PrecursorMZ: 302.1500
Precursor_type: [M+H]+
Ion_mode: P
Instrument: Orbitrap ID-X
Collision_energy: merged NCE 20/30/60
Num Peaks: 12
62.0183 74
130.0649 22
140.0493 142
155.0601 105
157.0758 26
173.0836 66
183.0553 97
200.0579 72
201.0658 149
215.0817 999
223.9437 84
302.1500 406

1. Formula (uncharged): C16H19N3O3
2. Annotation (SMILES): COc1cc(CNC(=O)N2CCOCC2)c2ccccc2n1
